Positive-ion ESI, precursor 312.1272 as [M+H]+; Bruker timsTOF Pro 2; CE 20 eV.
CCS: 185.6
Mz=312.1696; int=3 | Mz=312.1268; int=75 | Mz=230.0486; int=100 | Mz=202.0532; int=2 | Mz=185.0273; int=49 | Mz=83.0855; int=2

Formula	C15H21NO4S
Fragments	230.0486 C9H12NO4S+, 185.0273 C8H9O3S+
Smiles	CS(=O)(=O)c1ccc(OCC(=O)NC2CCCCC2)cc1
